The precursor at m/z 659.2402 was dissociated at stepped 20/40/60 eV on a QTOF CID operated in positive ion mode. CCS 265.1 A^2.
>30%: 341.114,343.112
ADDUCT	[2M+Na]+
FORMULA	C16H19ClN4O
PRECURSOR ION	C32H38Cl2N8NaO2+
